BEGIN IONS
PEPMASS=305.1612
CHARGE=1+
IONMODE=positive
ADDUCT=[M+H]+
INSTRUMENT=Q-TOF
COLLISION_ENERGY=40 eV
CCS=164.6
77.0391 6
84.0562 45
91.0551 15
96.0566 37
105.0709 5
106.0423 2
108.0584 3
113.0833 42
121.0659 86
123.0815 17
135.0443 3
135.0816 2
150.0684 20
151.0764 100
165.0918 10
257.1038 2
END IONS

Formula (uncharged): C15H20N4O3
Identify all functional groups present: amide, methoxy, benzene ring
Name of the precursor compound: 3-(2,5-dimethoxyphenyl)-N-[(1-methyl-1H-1,2,4-triazol-5-yl)methyl]propanamide
Please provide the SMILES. COc1ccc(OC)c(CCC(=O)NCc2ncnn2C)c1
